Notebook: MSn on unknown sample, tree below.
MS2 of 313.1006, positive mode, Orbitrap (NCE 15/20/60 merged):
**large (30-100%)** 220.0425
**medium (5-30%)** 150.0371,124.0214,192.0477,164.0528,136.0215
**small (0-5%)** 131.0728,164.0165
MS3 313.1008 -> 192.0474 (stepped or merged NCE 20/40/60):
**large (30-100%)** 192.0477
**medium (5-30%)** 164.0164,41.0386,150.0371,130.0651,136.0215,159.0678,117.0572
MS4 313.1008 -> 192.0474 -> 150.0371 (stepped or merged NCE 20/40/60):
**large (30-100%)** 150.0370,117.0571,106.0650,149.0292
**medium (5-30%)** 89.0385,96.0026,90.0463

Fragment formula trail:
C17H17N2O2S+ -(C7H7NO)-> C10H10NOS+ -(C2H2O)-> C8H8NS+
How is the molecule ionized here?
[M+H]+
Formula:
C17H16N2O2S
Propose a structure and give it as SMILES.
O=C(CC1CSc2ccccc2NC1=O)Nc1ccccc1
Identify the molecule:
2-(4-oxo-2,3,4,5-tetrahydro-1,5-benzothiazepin-3-yl)-N-phenylacetamide
